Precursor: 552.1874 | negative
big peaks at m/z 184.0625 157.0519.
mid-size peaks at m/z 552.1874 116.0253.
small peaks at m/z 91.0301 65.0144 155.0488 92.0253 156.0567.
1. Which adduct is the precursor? [M-H]-
2. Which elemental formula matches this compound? C26H23F4N9O
3. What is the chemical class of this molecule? Pyridinecarboxylic acids and derivatives
4. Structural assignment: N#CCC1(n2cc(-c3ncnc4[nH]ccc34)cn2)CN(C2CCN(C(=O)c3ccnc(C(F)(F)F)c3F)CC2)C1
5. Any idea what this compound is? Itacitinib
6. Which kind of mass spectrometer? Orbitrap ID-X, MSn scans merged into one pseudo-MS2
7. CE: NCE 20/40/45/60 merged
